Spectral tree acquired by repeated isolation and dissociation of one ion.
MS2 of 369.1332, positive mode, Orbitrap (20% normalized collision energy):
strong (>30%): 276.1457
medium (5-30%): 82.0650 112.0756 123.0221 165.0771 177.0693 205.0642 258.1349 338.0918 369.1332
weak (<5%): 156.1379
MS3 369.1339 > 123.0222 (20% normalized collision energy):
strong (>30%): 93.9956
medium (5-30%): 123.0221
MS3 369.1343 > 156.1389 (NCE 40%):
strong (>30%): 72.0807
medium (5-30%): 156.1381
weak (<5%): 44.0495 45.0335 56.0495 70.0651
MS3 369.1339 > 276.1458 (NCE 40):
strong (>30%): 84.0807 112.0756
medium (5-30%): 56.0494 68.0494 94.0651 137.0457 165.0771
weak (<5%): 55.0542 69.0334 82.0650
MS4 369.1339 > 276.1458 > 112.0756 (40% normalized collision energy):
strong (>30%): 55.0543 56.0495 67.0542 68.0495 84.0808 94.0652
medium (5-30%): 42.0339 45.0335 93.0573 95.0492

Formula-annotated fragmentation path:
C14H21N6O4S+ -(C12H14N4O2)-> C2H7N2O2S+
C14H21N6O4S+ -(CH3NO2S)-> C13H18N5O2+
{"adduct": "[M+H]+", "formula": "C14H20N6O4S", "smiles": "O(CC)c1cnc(-c2noc(C3CCN(S(=O)(=O)NC)CC3)n2)cn1"}
